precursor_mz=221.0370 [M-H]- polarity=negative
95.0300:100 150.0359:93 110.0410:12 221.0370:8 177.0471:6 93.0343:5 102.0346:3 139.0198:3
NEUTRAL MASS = 222.0441
FORMULA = C10H7FN2O3
FRAGMENTS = 177.0471 C9H6FN2O-; 95.0300 C6H4F-
GROUPS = carboxylic acid, benzene ring, pyrazole, aryl fluoride
SMILES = O=C(O)c1nn(-c2ccccc2F)cc1O
INSTRUMENT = Orbitrap ID-X
COLLISION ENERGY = NCE 30%
